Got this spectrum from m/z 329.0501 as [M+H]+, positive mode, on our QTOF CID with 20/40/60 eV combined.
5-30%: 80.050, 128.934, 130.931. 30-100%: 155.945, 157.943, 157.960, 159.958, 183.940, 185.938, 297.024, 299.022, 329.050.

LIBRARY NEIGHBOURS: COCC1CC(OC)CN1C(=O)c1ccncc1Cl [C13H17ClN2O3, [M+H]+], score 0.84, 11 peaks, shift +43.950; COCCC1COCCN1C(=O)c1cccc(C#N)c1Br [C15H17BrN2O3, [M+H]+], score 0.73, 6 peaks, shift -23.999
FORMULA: C13H17BrN2O3
NEUTRAL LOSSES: CH4O (methanol) to 297.024
GROUPS: amide; methoxy; pyridine; pyrrolidine; aryl bromide
SMILES: COCC1CC(OC)CN1C(=O)c1ccncc1Br
